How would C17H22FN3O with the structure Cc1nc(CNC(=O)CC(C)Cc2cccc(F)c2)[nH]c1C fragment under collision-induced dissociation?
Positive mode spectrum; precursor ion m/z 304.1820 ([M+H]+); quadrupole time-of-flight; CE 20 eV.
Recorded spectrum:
| m/z | rel. int. | ion |
|---|---|---|
| 97.077 | 3 | C5H9N2+ |
| 109.076 | 88 | C6H9N2+ |
| 126.103 | 14 | C6H12N3+ |
| 179.087 | 5 | C11H12FO+ |
| 196.114 | 4 | C11H15FNO+ |
| 304.182 | 100 | C17H23FN3O+ |
Collision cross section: 168.1
